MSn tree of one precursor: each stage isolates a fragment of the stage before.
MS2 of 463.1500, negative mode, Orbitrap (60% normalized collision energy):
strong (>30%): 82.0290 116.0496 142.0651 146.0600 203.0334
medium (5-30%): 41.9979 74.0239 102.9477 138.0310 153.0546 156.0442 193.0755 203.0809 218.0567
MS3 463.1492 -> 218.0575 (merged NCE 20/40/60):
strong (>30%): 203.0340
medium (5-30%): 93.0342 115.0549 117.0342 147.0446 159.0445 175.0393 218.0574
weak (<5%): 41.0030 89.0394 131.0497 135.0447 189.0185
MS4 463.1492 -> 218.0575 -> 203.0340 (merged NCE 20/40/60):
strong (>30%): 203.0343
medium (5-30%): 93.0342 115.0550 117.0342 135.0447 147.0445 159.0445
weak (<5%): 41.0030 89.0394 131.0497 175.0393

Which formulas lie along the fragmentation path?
C25H23N2O7- -(C13H13N2O3)-> C12H10O4- -(CH3)-> C11H7O4-
- What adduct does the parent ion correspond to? [M-H]-
- Candidate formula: C25H24N2O7
- Any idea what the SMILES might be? COc1cc(OC)c2c(C)c(CC(=O)NC(Cc3c[nH]c4ccccc34)C(=O)O)c(=O)oc2c1
- Which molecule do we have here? EiM07-20344
